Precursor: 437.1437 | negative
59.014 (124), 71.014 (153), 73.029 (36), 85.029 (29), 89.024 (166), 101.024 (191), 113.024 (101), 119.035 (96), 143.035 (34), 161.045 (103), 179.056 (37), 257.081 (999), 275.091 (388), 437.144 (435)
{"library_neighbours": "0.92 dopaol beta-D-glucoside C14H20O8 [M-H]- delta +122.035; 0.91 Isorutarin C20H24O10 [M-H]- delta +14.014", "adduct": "[M-H]-", "formula": "C21H26O10", "fragments": "275.091 C15H15O5-, 257.081 C15H13O4-, 101.024 C4H5O3-", "rdbe": "9", "class": "1-benzopyrans", "np_class": "Polyketides / Chromanes / Chromones", "groups": "phenol, alcohol, glycoside, benzene ring", "smiles": "Cc1cc(=O)c2c(O)c3c(cc2o1)OC(C(C)(C)OC1OC(CO)C(O)C(O)C1O)C3", "name": "Monnieriside g", "reported_from": "Cnidium monnieri", "instrument": "Orbitrap ID-X", "collision_energy": "NCE 20%"}
